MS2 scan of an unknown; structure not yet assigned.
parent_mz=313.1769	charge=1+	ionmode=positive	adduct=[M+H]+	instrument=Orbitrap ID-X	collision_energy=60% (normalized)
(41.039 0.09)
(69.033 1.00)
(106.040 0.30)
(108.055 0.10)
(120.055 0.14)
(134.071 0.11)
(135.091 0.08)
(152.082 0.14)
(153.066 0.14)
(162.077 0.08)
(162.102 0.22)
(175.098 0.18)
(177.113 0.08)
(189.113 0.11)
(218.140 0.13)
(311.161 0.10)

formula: C16H20N6O
name: N-{1-[5-(PIPERIDIN-1-YL)PYRIMIDIN-4-YL]-1H-PYRAZOL-4-YL}CYCLOPROPANECARBOXAMIDE
smiles: O=C(Nc1cnn(-c2ncncc2N2CCCCC2)c1)C1CC1
